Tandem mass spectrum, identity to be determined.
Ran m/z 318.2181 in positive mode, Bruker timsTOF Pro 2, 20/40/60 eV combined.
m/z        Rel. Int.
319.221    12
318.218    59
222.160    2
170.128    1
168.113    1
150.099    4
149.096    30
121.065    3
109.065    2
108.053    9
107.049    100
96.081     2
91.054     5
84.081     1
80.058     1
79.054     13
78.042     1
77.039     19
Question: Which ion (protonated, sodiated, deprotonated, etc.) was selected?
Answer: [M+H]+
Question: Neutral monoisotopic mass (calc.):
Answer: 317.2103
Question: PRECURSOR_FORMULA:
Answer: C18H28N3O2+
Question: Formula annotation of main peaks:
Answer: 149.096 C10H13O+; 107.049 C7H7O+; 77.039 C6H5+
Question: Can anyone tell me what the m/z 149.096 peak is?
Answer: C10H13O+
Question: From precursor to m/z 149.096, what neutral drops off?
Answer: C8H15N3O
Question: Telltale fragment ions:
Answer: 91.054 = benzyl/tropylium; 77.039 = phenyl
Question: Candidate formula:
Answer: C18H27N3O2
Question: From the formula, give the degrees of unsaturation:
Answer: 7
Question: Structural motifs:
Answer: tertiary amine, urea, benzene ring, piperidine
Question: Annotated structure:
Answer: CC(C)Oc1ccccc1CN1CCCC(N2CCNC2=O)C1
